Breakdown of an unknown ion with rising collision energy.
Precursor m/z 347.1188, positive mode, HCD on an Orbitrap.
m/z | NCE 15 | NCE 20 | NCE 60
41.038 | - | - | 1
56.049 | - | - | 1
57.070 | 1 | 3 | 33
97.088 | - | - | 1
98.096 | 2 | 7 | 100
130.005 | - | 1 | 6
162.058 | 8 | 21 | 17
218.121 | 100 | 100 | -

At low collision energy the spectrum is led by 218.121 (C10H20NO2S+); at high energy, 98.096 (C6H12N+) takes over.
ADDUCT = [M+H]+
FRAGMENTS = 218.121 C10H20NO2S+; 162.058 C6H12NO2S+; 98.096 C6H12N+; 57.070 C4H9+
FORMULA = C15H23ClN2O3S
SMILES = C(Oc1ccncc1Cl)C1CCN(S(=O)(=O)CC(C)C)CC1
